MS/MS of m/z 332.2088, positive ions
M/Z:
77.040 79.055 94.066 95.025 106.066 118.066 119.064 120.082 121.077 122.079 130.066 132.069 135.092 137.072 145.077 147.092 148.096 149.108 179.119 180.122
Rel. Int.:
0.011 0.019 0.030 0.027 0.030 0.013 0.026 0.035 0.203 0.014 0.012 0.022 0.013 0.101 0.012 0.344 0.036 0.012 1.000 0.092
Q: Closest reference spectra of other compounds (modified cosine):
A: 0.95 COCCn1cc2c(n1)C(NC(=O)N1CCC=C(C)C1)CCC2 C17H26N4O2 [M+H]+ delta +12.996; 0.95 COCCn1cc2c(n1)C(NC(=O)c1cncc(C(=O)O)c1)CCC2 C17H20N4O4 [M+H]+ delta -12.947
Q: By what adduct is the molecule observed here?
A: [M+H]+
Q: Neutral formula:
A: C17H25N5O2
Q: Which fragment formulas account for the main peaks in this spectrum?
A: 179.119 C10H15N2O+; 147.092 C9H11N2+; 121.077 C7H9N2+
Q: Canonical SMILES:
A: n1(CCOC)cc2c(n1)C(NC(=O)c1cn(C(C)C)cn1)CCC2
Q: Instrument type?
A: Bruker timsTOF Pro 2
Q: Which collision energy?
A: 40 eV
Q: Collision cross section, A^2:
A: 184.2
